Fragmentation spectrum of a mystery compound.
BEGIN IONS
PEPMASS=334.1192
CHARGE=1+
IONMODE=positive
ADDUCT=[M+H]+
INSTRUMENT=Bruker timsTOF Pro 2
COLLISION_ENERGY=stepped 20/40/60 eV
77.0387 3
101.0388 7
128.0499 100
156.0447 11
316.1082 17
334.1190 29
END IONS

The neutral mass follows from [M+H]+ as 334.1192 - 1.0073 = 333.1119 Da.
68 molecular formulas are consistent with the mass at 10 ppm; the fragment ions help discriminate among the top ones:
C12H15N9OS -0.3 ppm, 100%
C19H15N3O3 +1.7 ppm, 100%
C9H13F2N9O3 +2.9 ppm, 100%
Tie-break: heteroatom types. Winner C19H15N3O3 (+1.7 ppm, RDBE 14); runner-up C12H15N9OS needs more element kinds.
Interpreting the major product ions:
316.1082 C19H14N3O2+, loss of water (H2O)
156.0447 C10H6NO+, loss of C9H10N2O2
128.0499 C9H6N+, loss of C10H10N2O3
101.0388 C8H5+, loss of C11H11N3O3
Interpreted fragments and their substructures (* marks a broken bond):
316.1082 *c1ccc(NC(=O)c2ccc3ccccc3n2)cc1NC(=O)C(*)C
156.0447 *C(=O)c1ccc2ccccc2n1
128.0499 *c1ccc2ccccc2n1
Taken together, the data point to CC1Oc2ccc(NC(=O)c3ccc4ccccc4n3)cc2NC1=O (C19H15N3O3).
